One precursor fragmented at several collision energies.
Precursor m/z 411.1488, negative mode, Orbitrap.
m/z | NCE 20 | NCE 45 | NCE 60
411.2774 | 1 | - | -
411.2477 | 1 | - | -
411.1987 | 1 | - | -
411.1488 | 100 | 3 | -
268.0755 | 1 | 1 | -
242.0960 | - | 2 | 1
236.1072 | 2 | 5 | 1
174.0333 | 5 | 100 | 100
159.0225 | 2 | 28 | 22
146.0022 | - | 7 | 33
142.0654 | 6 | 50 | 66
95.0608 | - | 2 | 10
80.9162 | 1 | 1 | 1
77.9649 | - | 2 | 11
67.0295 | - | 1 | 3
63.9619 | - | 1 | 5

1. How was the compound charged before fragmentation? [M-H]-
2. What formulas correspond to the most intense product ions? 95.0608 C5H7N2-, 77.9649 NO2S-
3. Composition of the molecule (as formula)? C21H24N4O3S
4. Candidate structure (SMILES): CCn1cnc(S(=O)(=O)N2CCC(C(=O)Nc3cccc4ccccc34)CC2)c1
5. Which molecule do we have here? 1-[(1-ETHYL-1H-IMIDAZOL-4-YL)SULFONYL]-N-(NAPHTHALEN-1-YL)PIPERIDINE-4-CARBOXAMIDE
